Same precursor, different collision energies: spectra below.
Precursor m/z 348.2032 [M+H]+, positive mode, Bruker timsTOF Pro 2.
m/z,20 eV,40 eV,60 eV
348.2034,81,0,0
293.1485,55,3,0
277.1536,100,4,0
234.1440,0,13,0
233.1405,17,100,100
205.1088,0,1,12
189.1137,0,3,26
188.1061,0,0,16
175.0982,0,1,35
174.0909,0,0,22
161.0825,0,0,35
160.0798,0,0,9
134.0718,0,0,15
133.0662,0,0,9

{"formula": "C17H25N5O3", "smiles": "C=CC(C)ONC(=O)N1CCc2nnc(N3CCCOCC3)cc2C1", "name": "N-(but-3-en-2-yloxy)-3-(1,4-oxazepan-4-yl)-5H,6H,7H,8H-pyrido[4,3-c]pyridazine-6-carboxamide"}
